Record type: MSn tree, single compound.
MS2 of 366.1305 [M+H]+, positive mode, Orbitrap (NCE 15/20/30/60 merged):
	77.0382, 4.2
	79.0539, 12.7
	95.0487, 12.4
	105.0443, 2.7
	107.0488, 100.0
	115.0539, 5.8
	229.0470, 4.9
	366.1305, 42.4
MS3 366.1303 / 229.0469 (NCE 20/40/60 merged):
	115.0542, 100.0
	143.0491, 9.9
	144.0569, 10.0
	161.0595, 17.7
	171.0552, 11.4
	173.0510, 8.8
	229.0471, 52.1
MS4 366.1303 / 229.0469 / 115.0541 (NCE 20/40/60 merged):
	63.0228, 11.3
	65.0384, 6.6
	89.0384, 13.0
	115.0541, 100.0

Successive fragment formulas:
C19H19F3NO3+, minus C8H11NO gives C11H8F3O2+, minus C2HF3O2 gives C9H7+
Which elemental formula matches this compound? C19H18F3NO3
Structure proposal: CN(Cc1cccc(O)c1)C(=O)C1CC1c1ccccc1OC(F)(F)F
